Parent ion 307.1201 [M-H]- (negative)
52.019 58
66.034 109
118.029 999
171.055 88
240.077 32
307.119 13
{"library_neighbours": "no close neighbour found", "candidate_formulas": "C17H16N4O2 (+0.2 ppm), C11H21ClF4N2O (-1.5 ppm), C11H22Cl2N6 (-3.0 ppm), C14H17FN4O3 (-3.5 ppm), C12H16F4N4O (+4.4 ppm); 18 CHNOPSFCl formulas within 5 ppm", "formula": "C17H16N4O2", "smiles": "O=C(NCCn1cccc1)c1[nH]nc2c1COc1ccccc1-2", "instrument": "Orbitrap ID-X", "collision_energy": "NCE 45"}
